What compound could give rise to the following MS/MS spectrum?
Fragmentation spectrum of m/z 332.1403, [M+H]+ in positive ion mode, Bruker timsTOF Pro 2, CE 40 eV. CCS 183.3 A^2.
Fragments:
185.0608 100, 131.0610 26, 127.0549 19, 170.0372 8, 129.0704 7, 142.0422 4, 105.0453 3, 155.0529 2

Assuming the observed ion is [M+H]+, M is 332.1403 - 1.0073 = 331.1330 Da.
10 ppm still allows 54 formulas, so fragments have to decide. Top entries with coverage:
C17H18FN3O3 -0.6 ppm, 99%
C20H17N3O2 +2.9 ppm, 99%
C10H15F2N9O2 +4.1 ppm, 99%
Rather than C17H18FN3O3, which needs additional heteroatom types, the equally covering C20H17N3O2 is selected (+2.9 ppm, RDBE 14).
With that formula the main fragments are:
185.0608 C12H9O2+, loss of C8H9N3
131.0610 C8H7N2+, loss of C12H11NO2
129.0704 C10H9+, loss of C10H9N3O2
127.0549 C10H7+, loss of C10H11N3O2
Pieces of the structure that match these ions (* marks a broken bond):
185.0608 *C(=O)c1cc2ccccc2cc1OC
131.0610 *Cc1cn2ccccc2n1
129.0704 *c1cc2ccccc2cc1*
127.0549 *c1cc2ccccc2cc1*
Taken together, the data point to COc1cc2ccccc2cc1C(=O)NCc1cn2ccccc2n1 (C20H17N3O2).
